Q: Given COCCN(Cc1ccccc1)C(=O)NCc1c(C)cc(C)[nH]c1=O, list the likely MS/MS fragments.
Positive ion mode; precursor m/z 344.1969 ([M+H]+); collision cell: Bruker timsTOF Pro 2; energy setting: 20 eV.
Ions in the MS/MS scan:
166.1233(100) | 136.0764(66) | 179.0820(33) | 209.1284(8) | 91.0545(7) | 344.1966(7) | 124.0761(2)
